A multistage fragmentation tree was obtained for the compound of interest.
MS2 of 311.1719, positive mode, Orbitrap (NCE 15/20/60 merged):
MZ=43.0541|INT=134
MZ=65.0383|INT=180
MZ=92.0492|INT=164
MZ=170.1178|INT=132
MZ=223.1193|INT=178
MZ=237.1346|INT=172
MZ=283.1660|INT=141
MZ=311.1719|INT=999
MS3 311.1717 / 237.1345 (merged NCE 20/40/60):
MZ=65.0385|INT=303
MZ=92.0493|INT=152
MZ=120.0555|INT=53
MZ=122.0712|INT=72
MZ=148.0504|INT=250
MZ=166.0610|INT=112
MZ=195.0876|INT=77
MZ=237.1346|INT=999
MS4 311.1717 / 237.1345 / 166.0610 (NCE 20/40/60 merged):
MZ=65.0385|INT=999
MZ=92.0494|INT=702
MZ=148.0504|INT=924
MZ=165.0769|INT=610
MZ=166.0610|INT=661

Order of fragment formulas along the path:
C14H23N4O4+, minus C3H6O2 gives C11H17N4O2+, minus C4H9N gives C7H8N3O2+
- Precursor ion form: [M+H]+
- Give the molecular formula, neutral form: C14H22N4O4
- SMILES: c1(C(=O)OCC)n[nH]nc1C1CCCN1C(=O)COCCC
